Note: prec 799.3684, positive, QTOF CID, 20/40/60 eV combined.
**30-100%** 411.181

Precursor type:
[2M+Na]+
Write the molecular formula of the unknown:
C23H24N4O2
Note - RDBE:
14
